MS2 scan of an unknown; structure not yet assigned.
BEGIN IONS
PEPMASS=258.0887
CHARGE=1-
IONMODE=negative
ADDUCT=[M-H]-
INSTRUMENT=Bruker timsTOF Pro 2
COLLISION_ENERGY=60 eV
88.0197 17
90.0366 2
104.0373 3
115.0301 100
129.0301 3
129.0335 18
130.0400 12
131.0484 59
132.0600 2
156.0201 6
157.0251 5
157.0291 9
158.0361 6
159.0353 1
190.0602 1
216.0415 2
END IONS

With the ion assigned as [M-H]-, the free molecule has mass 258.0887 + 1.0073 = 259.0960.
10 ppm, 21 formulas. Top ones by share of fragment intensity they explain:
C13H13N3O3 +1.1 ppm, 96%
C11H15F2N3S +1.9 ppm, 90%
C7H14N7O2P +5.1 ppm, 97%
C11H18NO4P -5.3 ppm, 84%
C11H10FN7 -8.5 ppm, 88%
Equal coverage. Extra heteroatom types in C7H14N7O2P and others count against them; C13H13N3O3 stands (+1.1 ppm, RDBE 9).
Which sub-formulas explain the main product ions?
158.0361 C8H4N3O-, loss of C5H8O2
156.0201 C8H2N3O-, loss of C5H10O2
130.0400 C7H4N3-, loss of C6H8O3
115.0301 C7H3N2-, loss of C6H9NO3
Fragment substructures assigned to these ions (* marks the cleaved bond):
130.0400 *Nc1nc2c(*)cccc2[nH]1
115.0301 *c1nc2c(*)cccc2[nH]1
Note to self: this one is COC(=O)c1cccc2[nH]c(NC(=O)C3CC3)nc12, C13H13N3O3.
